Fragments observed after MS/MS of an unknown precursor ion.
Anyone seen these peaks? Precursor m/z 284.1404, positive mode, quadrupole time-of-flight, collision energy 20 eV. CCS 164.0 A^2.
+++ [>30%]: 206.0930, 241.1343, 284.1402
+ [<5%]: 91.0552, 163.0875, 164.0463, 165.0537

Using [M+H]+, the arithmetic 284.1404 - 1.0073 gives 283.1331 Da for M.
How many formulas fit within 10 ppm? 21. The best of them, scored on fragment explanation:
C13H18FN3O3 -0.3 ppm, 100%
C14H22NO3P -2.1 ppm, 100%
C15H22ClNO2 -2.8 ppm, 100%
C16H17N3O2 +3.7 ppm, 100%
C13H21N3O2S -8.2 ppm, 100%
Coverage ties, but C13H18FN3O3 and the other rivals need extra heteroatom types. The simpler C16H17N3O2 is right (+3.7 ppm; RDBE 10).
Fragment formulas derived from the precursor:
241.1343 C15H17N2O+, loss of isocyanic acid (CHNO)
206.0930 C10H12N3O2+, loss of benzene (C6H6)
Bond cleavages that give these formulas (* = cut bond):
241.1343 *C(C1=C(N(*)C)CN(CC=C)C1=O)c1ccccc1
206.0930 *C1NC(=O)N(C)C2=C1C(=O)N(CC=C)C2
This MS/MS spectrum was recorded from C=CCN1CC2=C(C1=O)C(c1ccccc1)NC(=O)N2C, which has the formula C16H17N3O2.
